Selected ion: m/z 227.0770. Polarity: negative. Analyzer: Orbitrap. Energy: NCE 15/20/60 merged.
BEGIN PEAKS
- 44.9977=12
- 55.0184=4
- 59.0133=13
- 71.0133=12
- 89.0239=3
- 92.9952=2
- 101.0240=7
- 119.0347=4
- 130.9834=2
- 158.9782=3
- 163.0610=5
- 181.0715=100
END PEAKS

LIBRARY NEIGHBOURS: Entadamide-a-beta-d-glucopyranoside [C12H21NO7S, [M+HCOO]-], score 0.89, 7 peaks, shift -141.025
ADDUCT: [M+HCOO]-
CANDIDATE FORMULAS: C6H14O6 (-1.3 ppm), C5H9F3N4 (+4.8 ppm)
FORMULA: C6H14O6
FRAGMENTS: 181.0715 C6H13O6-; 163.0610 C6H11O5-; 101.0240 C4H5O3-; 71.0133 C3H3O2-; 59.0133 C2H3O2-
RDBE: 0
SMILES: OCC(O)C(O)C(O)C(O)CO
